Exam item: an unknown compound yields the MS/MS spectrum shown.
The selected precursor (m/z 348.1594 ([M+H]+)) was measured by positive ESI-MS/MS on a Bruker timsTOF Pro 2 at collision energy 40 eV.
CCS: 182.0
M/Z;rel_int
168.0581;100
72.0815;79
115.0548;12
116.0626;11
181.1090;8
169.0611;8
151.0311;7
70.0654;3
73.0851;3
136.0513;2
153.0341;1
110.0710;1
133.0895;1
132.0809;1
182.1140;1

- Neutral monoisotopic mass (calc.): 347.1513
- Write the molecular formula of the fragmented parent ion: C17H23ClN5O+
- Which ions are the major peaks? 168.0581 C9H11ClN+, 115.0548 C9H7+, 72.0815 C4H10N+
- Propose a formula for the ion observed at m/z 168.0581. C9H11ClN+
- Identify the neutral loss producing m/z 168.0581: C8H12N4O
- Neutral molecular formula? C17H22ClN5O
- how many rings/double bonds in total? 9
- Substructures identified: tertiary amine; urea; benzene ring; pyrazole; aryl chloride
- Best-matching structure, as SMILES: CN(C)CCn1ccc(NC(=O)NC2(c3cccc(Cl)c3)CC2)n1
